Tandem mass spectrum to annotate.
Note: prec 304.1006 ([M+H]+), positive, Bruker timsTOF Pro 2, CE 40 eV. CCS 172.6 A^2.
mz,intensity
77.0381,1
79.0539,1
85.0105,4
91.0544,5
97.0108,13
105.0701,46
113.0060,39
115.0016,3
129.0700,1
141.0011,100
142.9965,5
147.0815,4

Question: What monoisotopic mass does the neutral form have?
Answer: 303.0929
Question: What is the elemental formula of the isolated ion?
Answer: C16H18NO3S+
Question: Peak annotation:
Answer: 141.0011 C6H5O2S+, 113.0060 C5H5OS+, 105.0701 C8H9+, 97.0108 C5H5S+, 91.0544 C7H7+
Question: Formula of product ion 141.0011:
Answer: C6H5O2S+
Question: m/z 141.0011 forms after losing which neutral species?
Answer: C10H13NO
Question: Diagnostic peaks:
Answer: 91.0544 = benzyl/tropylium
Question: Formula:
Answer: C16H17NO3S
Question: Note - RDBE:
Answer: 9
Question: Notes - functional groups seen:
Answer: carboxylic acid; amide; benzene ring; thiophene
Question: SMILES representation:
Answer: c1(C(C)CC(=O)NCc2ccc(C(=O)O)s2)ccccc1
